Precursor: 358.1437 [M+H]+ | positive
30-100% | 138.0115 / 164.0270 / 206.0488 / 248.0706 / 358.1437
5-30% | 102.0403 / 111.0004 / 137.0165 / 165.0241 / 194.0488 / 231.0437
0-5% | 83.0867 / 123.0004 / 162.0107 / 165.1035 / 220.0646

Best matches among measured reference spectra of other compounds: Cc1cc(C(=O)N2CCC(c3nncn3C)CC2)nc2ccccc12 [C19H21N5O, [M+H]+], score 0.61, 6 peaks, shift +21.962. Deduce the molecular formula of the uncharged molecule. C18H20ClN5O. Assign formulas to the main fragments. 248.0706 C11H11ClN5+, 206.0488 C10H9ClN3+, 194.0488 C9H9ClN3+, 111.0004 C6H4Cl+, 83.0867 C6H11+. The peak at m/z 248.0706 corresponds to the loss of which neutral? C7H10O. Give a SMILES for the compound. Cc1c(-c2ccc(Cl)cc2)nnn1Cc1noc(C2CCCCC2)n1. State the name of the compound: 3-{[4-(4-chlorophenyl)-5-methyl-1H-1,2,3-triazol-1-yl]methyl}-5-cyclohexyl-1,2,4-oxadiazole. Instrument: Bruker timsTOF Pro 2. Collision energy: stepped 20/40/60 eV. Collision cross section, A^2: 190.3.
